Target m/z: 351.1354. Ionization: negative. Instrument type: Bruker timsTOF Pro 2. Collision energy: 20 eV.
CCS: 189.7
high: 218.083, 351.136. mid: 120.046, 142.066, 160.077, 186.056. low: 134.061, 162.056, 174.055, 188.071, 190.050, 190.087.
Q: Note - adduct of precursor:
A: [M-H]-
Q: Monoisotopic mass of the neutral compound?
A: 352.1423
Q: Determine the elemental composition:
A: C20H20N2O4
Q: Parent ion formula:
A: C20H19N2O4-
Q: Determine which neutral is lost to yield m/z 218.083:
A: C8H7NO
Q: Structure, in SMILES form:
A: O=C(Nc1ccc2c(c1)OCCCO2)C1CCN1C(=O)c1ccccc1
